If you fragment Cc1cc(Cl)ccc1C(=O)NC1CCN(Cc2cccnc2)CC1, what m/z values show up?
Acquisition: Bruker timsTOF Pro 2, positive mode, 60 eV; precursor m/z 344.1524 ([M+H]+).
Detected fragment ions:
ABUNDANT (over 30%) | 125.0159 [C7H6Cl+], 92.0499 [C6H6N+], 153.0106 [C8H6ClO+], 94.0655 [C6H8N+]
LESS ABUNDANT (5 to 30%) | 89.0388 [C7H5+], 82.0650 [C5H8N+], 98.9997, 65.0387 [C5H5+]
LOW ABUNDANCE (up to 5%) | 80.0495 [C5H6N+]
CCS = 183.8
